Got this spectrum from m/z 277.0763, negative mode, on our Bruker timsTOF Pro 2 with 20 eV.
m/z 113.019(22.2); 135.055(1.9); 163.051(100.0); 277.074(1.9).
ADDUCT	[M-H]-
NEUTRAL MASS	278.0837
CANDIDATE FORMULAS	C12H14N4O2S (-0.6 ppm), C8H17ClF2N2O4 (-3.3 ppm), C10H19N2O3PS (-6.6 ppm), C8H16F2O8 (+8.1 ppm), C8H10N10S (+9.0 ppm); 39 CHNOPSFCl formulas within 10 ppm
FORMULA	C12H14N4O2S
FRAGMENTS	163.051 C8H7N2O2-, 113.019 C4H5N2S-
GROUPS	amide, thiazole, pyrimidine
SMILES	Cc1nc(C)c(CC(=O)Nc2ncc(C)s2)c(=O)[nH]1
